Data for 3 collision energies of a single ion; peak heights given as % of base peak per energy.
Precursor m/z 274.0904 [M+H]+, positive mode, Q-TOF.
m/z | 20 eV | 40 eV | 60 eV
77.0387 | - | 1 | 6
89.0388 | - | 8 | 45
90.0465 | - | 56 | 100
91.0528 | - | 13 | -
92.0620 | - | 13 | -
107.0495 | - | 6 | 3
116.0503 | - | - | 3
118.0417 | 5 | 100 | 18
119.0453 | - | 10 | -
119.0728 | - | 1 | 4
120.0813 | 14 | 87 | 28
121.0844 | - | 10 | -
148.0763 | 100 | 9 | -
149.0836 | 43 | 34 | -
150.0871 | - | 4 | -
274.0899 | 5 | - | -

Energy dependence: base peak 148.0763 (C9H10NO+) at low CE -> 90.0465 (C7H6+) at high CE.
- what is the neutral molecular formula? C15H15NO2S
- Which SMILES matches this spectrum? CNC(=O)c1ccc(CSc2ccccc2O)cc1
